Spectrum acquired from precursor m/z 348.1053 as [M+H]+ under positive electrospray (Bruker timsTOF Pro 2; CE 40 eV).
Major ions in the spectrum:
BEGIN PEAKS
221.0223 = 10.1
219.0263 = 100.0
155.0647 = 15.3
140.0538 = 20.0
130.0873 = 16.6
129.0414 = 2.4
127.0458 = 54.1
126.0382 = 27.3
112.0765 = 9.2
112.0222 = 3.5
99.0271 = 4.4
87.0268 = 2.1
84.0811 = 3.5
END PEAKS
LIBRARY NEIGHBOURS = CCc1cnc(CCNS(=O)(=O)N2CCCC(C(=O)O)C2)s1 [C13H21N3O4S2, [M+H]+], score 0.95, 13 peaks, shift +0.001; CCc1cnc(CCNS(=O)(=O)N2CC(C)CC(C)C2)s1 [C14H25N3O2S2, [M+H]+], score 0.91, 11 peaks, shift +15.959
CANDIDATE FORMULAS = C14H17N7S2 (-1.9 ppm), C13H21N3O4S2 (+1.9 ppm), C11H24ClFN3O2PS (-5.5 ppm), C15H22ClNO4S (+6.4 ppm), C8H19F2N7O2S2 (-8.5 ppm); 87 CHNOPSFCl formulas within 10 ppm
FORMULA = C13H21N3O4S2
DIAGNOSTIC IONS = 84.0811 = tetrahydropyridinium (piperidine type)
SMILES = CCc1cnc(CCNS(=O)(=O)N2CCC(C(=O)O)CC2)s1
